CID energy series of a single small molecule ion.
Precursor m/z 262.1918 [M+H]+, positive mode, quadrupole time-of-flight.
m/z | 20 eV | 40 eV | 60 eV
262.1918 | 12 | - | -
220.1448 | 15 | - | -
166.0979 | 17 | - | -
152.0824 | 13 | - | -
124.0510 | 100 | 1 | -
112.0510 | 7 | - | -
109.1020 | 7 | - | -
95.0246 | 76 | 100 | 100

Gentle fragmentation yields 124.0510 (C5H6N3O+) as the main ion, while stronger fragmentation makes 95.0246 (C4H3N2O+) the main ion.
FORMULA	C15H23N3O
SMILES	C1(C2N(C(=O)c3ccnn3C(C)C)CC2(C)C)CC1
NAME	5-(2-cyclopropyl-3,3-dimethylazetidine-1-carbonyl)-1-(propan-2-yl)-1H-pyrazole
